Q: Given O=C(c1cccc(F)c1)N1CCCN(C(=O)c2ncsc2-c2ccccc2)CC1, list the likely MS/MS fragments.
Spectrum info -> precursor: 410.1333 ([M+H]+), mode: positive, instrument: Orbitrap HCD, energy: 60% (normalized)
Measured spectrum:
strong (>30%): 206.027
medium (5-30%): 113.040 123.024 [C7H4FO+] 133.011 151.021 160.022 [C9H6NS+] 161.006 188.017 [C10H6NOS+]
weak (<5%): 89.039 [C7H5+] 116.050 [C8H6N+] 123.035
